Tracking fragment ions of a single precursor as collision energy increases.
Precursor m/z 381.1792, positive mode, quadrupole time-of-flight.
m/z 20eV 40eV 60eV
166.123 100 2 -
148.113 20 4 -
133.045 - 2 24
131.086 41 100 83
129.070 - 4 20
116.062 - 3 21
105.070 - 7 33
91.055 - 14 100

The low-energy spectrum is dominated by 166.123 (C10H16NO+), the high-energy spectrum by 91.055 (C7H7+).
adduct: [M+H]+
fragments: 166.123 C10H16NO+, 148.113 C10H14N+, 131.086 C10H11+, 129.070 C10H9+, 116.062 C9H8+, 91.055 C7H7+
formula: C20H23F3N2O2
smiles: CC(NC(=O)NCC(O)CCc1ccccc1)c1ccc(C(F)(F)F)cc1
